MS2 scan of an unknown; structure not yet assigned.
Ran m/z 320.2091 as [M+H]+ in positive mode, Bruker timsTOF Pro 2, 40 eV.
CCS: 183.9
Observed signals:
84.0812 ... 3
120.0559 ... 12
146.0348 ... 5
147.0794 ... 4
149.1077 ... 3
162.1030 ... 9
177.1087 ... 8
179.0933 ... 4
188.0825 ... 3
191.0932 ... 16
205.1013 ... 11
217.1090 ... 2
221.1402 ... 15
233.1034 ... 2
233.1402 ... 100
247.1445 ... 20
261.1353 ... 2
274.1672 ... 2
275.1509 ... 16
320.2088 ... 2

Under [M+H]+, neutral M equals 320.2091 - 1.0073 = 319.2018 Da.
12 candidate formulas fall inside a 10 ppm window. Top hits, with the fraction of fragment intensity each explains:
C16H25N5O2 +3.1 ppm, 90%
C16H33NOS2 +4.6 ppm, 58%
C11H26ClN9 +5.8 ppm, 56%
C16H33NOS2 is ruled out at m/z 149.1077, a fragment that C16H25N5O2 explains as C9H13N2+.
C16H25N5O2 explains the most fragment signal, so it is taken as the formula (+3.1 ppm, 7 rings plus double bonds).
Sub-formulas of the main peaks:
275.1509 C14H19N4O2+, loss of dimethylamine or ethylamine (C2H7N)
233.1402 C12H17N4O+, loss of C4H9NO
221.1402 C11H17N4O+, loss of C5H9NO
191.0932 C9H11N4O+, loss of C7H15NO
162.1030 C9H12N3+, loss of C7H14N2O2
146.0348 C7H4N3O+, loss of C9H22N2O
120.0559 C6H6N3+, loss of C10H20N2O2
Each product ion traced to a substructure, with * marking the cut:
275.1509 *C(=O)c1ccc(N2CC(=O)N(C(C)C)C(C)(C)C2)nn1
221.1402 *N(CC(*)(C)C)c1ccc(C(=O)NCC)nn1
191.0932 *CN(C*)c1ccc(C(=O)NCC)nn1
Annotation: CCNC(=O)c1ccc(N2CC(=O)N(C(C)C)C(C)(C)C2)nn1, C16H25N5O2
